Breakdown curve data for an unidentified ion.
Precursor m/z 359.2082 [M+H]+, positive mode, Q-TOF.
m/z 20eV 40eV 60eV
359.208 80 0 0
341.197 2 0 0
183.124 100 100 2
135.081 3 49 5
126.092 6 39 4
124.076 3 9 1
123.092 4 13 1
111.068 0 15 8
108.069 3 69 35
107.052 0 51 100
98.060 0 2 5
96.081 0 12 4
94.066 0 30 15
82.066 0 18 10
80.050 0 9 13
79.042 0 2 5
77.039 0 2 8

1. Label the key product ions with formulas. 183.124 C8H15N4O+, 135.081 C9H11O+, 126.092 C7H12NO+, 108.069 C6H8N2+, 96.081 C6H10N+, 94.066 C6H8N+, 82.066 C5H8N+, 80.050 C5H6N+
2. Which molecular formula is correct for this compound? C19H26N4O3
3. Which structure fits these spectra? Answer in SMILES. n1(C)cc(C2CN(C(=O)CCc3ccc(OCC)cc3)CC2OC)nn1
